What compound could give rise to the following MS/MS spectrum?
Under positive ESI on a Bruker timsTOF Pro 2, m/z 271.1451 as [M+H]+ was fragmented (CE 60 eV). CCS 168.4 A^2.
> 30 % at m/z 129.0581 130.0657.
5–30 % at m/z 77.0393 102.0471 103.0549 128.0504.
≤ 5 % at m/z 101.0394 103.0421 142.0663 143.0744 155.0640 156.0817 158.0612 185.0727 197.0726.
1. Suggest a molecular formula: C16H18N2O2
2. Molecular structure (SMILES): CC1COCCN(C(=O)c2ccc3ncccc3c2)C1
